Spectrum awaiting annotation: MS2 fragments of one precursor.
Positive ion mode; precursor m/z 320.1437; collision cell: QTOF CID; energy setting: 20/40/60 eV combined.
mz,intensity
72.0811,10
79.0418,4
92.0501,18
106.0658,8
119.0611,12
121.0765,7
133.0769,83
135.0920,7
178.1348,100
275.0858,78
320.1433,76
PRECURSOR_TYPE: [M+H]+. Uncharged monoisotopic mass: 319.1354. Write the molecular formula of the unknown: C16H21N3O2S. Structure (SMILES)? CN(C)CCN(Cc1ccccn1)S(=O)(=O)c1ccccc1.
